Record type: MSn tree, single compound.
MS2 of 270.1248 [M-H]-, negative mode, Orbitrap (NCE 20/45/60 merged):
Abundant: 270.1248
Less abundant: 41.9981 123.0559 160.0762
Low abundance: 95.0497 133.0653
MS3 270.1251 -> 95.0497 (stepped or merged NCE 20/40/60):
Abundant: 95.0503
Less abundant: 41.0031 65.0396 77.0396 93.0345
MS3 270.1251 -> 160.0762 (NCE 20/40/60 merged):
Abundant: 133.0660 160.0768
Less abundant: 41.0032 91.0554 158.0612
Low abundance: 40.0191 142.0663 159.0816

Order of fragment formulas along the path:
C15H16N3O2- -(C5H6N2O)-> C10H10NO-
1. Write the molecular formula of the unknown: C15H17N3O2
2. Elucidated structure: c1(C(=O)N2CCC(c3cc(O)[nH]n3)C2)ccc(C)cc1
